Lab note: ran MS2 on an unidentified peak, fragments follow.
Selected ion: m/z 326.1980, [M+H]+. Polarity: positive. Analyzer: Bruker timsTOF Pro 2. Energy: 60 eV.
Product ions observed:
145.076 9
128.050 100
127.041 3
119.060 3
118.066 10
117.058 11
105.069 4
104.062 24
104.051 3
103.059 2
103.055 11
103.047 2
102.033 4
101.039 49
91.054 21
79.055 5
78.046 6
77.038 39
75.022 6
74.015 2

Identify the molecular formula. C18H23N5O. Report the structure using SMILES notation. C1CC2(C1)C(NC(C)c1ccc(-n3cnnn3)cc1)C1CCOC12.
